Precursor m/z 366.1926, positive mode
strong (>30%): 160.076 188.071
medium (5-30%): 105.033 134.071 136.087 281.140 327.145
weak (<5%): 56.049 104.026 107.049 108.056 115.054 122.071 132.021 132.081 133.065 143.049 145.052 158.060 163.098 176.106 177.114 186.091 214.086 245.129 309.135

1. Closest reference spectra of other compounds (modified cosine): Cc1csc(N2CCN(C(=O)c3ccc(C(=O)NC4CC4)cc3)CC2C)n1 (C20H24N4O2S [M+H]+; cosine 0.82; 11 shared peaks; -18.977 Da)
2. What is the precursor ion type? [M+H]+
3. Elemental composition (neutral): C20H23N5O2
4. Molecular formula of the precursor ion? C20H24N5O2+
5. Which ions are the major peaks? 188.071 C11H10NO2+; 160.076 C10H10NO+; 105.033 C7H5O+
6. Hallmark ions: 105.033 = benzoyl
7. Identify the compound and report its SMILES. O=C(NC1CC1)c1ccc(C(=O)N2CCCN(c3cccnn3)CC2)cc1
8. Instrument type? Orbitrap ID-X
9. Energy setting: NCE 45%
